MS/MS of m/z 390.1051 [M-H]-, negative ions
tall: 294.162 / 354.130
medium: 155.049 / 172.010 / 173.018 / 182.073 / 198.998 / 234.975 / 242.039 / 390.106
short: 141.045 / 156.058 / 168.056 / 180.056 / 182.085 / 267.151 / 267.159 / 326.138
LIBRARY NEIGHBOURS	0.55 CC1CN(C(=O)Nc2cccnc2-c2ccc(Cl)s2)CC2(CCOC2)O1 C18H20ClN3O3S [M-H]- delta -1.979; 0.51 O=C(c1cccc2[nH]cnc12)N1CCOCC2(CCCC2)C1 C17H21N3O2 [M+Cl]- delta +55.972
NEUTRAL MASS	391.1121
CANDIDATE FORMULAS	C19H22ClN3O2S (+0.6 ppm), C12H21F3N3O6P (+0.9 ppm), C16H20ClF2N3O4 (+3.4 ppm), C20H20F2NO3P (-6.4 ppm), C24H22ClNS (-9.6 ppm); 141 CHNOPSFCl formulas within 10 ppm
FORMULA	C19H22ClN3O2S
PRECURSOR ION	C19H21ClN3O2S-
FRAGMENTS	354.130 C19H20N3O2S-, 242.039 C12H8N3OS-, 234.975 C10H4ClN2OS-, 198.998 C10H3N2OS-, 182.073 C11H8N3-, 173.018 C9H5N2S-, 172.010 C9H4N2S-
SMILES	O=C(Nc1cccnc1-c1ccc(Cl)s1)N1CCC(C2CCOCC2)C1
NAME	N-[2-(5-chlorothiophen-2-yl)pyridin-3-yl]-3-(oxan-4-yl)pyrrolidine-1-carboxamide
INSTRUMENT	Bruker timsTOF Pro 2
COLLISION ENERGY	40 eV
CCS	193.0
